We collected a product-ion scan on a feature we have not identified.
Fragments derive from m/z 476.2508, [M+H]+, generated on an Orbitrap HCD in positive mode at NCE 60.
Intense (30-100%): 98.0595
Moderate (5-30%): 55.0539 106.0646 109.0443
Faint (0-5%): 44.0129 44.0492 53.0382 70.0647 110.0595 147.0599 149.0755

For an [M+H]+ ion, the uncharged species has mass 476.2508 - 1.0073 = 475.2435 Da.
Mass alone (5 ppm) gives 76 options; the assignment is C29H31F2N3O, error 0.0 ppm, RDBE 15.
Peak-by-peak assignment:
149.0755 C10H10F+, loss of C19H22FN3O
147.0599 C10H8F+, loss of C19H24FN3O
109.0443 C7H6F+, loss of C22H26FN3O; fluorobenzyl
106.0646 C7H8N+, loss of C22H24F2N2O
98.0595 C5H8NO+, loss of C24H24F2N2
70.0647 C4H8N+, loss of C25H24F2N2O
55.0539 C4H7+, loss of C25H25F2N3O
Substructures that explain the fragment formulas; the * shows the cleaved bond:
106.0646 *CN(*)c1ccccc1
To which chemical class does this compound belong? Benzene and substituted derivatives / Diphenylmethanes
On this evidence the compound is Fluspirilene (C29H31F2N3O), SMILES c1cccc(N2CNC(=O)C23CCN(CCCC(c2ccc(F)cc2)c2ccc(F)cc2)CC3)c1.
